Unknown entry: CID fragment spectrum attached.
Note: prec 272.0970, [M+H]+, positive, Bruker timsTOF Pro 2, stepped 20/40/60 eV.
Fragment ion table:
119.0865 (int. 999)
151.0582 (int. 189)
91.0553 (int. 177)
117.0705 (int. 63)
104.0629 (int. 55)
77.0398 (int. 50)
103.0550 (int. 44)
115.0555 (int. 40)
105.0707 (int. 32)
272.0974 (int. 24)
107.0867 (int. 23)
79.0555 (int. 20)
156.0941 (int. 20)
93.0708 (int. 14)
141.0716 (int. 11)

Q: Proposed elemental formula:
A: C13H13N5S
Q: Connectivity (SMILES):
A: c1(CSc2ccc3nnnn3n2)cc(C)ccc1C
Q: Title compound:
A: 6-{[(2,5-dimethylphenyl)methyl]sulfanyl}-[1,2,3,4]tetrazolo[1,5-b]pyridazine
